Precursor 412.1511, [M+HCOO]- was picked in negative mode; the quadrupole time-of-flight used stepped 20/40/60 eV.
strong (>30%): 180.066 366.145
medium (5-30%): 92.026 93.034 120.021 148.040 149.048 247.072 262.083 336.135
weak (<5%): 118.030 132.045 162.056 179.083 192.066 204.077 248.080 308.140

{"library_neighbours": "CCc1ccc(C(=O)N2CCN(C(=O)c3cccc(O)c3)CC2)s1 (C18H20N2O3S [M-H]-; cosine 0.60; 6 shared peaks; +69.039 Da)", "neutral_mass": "367.1532", "candidate_formulas": "C20H21N3O4 (-0.8 ppm), C14H26ClF4NO3 (-2.3 ppm), C17H28ClF2NOS (-5.2 ppm); 73 CHNOPSFCl formulas within 10 ppm", "formula": "C20H21N3O4", "precursor_ion": "C21H22N3O6-", "fragments": "366.145 C20H20N3O4-; 180.066 C9H10NO3-; 148.040 C8H6NO2-", "smiles": "Cc1ccccc1Cc1noc(COc2ccc(C(=O)NCCO)cc2)n1"}
